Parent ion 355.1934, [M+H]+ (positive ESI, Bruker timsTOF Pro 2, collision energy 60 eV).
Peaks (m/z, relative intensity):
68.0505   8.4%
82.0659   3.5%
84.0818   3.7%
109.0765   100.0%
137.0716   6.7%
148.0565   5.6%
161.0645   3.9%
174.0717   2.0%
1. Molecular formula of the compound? C20H23FN4O
2. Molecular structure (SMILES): Cc1nn(C)cc1CC(=O)N1CCC(c2c[nH]c3ccc(F)cc23)CC1
3. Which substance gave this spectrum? 2-(1,3-dimethyl-1H-pyrazol-4-yl)-1-[4-(5-fluoro-1H-indol-3-yl)piperidin-1-yl]ethan-1-one
